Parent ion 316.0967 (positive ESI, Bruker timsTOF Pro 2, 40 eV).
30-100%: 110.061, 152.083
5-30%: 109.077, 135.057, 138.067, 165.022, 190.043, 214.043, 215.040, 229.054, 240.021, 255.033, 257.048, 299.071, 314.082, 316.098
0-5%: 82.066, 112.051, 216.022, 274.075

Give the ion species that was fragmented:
[M+H]+
What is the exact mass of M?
315.0887
Formula, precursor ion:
C15H15ClN5O+
State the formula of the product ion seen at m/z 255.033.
C14H8ClN2O+
Mass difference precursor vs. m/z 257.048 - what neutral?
CH5N3
Chemical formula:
C15H14ClN5O
rdbe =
11
Structure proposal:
N#Cc1cc(Cl)ccc1N1CCC(c2cc(O)nc(N)n2)C1
